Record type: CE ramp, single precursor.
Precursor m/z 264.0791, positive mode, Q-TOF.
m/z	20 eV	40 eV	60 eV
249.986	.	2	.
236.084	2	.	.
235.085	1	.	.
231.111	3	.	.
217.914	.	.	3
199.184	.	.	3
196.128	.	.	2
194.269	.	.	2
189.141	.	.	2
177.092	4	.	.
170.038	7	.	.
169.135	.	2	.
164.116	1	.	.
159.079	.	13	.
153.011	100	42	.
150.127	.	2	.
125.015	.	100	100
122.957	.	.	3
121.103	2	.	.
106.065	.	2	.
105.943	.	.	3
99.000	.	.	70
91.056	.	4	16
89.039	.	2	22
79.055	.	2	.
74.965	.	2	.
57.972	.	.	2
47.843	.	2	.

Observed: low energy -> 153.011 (C8H6ClO+) base peak; high energy -> 125.015 (C7H6Cl+) base peak.
1. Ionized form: [M+H-H2O]+
2. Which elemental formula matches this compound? C14H16ClNO3
3. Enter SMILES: Cc1c(Cl)cccc1C(=O)NCC1(C(=O)O)CCC1
